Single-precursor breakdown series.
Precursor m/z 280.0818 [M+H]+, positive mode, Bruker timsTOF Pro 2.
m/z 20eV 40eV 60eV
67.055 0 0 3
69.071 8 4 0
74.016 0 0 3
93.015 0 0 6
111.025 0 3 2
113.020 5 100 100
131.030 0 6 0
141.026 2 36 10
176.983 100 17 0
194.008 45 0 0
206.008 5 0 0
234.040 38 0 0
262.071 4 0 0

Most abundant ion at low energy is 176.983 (C6H3F2O2S+); at high energy it is 113.020 (C6H3F2+).
Q: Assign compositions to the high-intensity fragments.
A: 234.040 C9H10F2NO2S+, 194.008 C6H6F2NO2S+, 176.983 C6H3F2O2S+, 113.020 C6H3F2+
Q: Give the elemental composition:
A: C11H15F2NO3S
Q: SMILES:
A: CCC(CCO)NS(=O)(=O)c1ccc(F)c(F)c1
Q: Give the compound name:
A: 3,4-difluoro-N-(1-hydroxypentan-3-yl)benzene-1-sulfonamide
